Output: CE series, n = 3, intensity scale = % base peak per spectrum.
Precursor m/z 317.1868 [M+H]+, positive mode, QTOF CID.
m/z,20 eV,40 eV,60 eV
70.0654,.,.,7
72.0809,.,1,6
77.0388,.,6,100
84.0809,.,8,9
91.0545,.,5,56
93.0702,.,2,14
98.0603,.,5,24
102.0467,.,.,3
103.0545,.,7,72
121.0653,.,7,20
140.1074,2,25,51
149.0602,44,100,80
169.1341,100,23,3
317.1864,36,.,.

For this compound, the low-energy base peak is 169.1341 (C9H17N2O+) and the high-energy base peak is 77.0388 (C6H5+).
Question: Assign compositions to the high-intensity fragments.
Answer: 169.1341 C9H17N2O+, 149.0602 C9H9O2+, 140.1074 C8H14NO+, 121.0653 C8H9O+, 103.0545 C8H7+, 98.0603 C5H8NO+, 93.0702 C7H9+, 91.0545 C7H7+
Question: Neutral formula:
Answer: C18H24N2O3
Question: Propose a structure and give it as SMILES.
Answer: CCc1cc(C(=O)N2CCC(C(=O)N3CCCC3)C2)ccc1O
